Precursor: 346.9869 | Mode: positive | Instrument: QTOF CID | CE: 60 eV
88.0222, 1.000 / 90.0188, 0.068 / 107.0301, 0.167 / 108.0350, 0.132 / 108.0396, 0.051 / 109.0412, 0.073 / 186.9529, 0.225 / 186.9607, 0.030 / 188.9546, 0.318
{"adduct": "[M+H]+", "neutral_mass": "345.9787", "formula": "C12H12BrFN2O2S", "rdbe": "7", "smiles": "O=C(CN1CSCC1=O)NCc1cc(F)ccc1Br"}
